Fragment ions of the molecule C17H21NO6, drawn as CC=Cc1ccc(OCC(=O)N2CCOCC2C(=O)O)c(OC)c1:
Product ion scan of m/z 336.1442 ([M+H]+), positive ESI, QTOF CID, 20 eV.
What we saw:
ms2 = {
    132.066: (17.3, "C5H10NO3+"),
    144.066: (58.1, "C6H10NO3+"),
    162.068: (58.6, "C10H10O2+"),
    163.076: (33.2, "C10H11O2+"),
    164.084: (78.3, "C10H12O2+"),
    177.092: (100.0, "C11H13O2+"),
    290.139: (39.7, "C16H20NO4+"),
    336.145: (65.9, "C17H22NO6+")
}
